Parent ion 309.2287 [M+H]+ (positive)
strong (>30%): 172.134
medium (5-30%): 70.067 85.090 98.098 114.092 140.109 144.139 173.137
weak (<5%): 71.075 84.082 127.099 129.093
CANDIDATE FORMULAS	C16H28N4O2 (+0.6 ppm), C13H29FN4O3 (-3.1 ppm), C11H29ClN8 (+3.4 ppm); 11 CHNOPSFCl formulas within 10 ppm
FORMULA	C16H28N4O2
FRAGMENTS	140.109 C8H14NO+; 129.093 C7H13O2+; 114.092 C6H12NO+; 98.098 C6H12N+; 85.090 C5H11N+; 71.075 C4H9N+; 70.067 C4H8N+
SMILES	COCC1CN(Cc2nnc(C3CCC3)n2C)CC(C)(C)O1
INSTRUMENT	Bruker timsTOF Pro 2
COLLISION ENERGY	40 eV
CCS	178.2
